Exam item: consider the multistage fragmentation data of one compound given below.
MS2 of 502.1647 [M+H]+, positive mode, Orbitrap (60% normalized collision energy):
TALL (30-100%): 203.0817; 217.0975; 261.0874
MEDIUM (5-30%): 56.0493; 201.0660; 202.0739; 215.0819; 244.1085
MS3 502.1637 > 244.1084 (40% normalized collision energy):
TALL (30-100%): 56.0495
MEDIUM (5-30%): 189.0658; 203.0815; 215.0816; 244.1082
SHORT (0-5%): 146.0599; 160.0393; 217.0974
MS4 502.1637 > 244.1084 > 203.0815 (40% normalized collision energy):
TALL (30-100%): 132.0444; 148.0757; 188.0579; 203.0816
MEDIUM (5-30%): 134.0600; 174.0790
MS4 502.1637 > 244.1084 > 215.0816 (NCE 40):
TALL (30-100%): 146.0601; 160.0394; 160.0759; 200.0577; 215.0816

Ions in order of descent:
C24H28N3O7S+ -(C11H14O5S)-> C13H14N3O2+ -(C2H3N)-> C11H11N2O2+
C24H28N3O7S+ -(C11H14O5S)-> C13H14N3O2+ -(CH3N)-> C12H11N2O2+
- Determine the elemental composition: C24H27N3O7S
- What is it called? Asapiprant
- Putative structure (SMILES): CC(C)Oc1ccc(S(=O)(=O)N2CCN(c3ccc(-c4ncco4)c(OCC(=O)O)c3)CC2)cc1
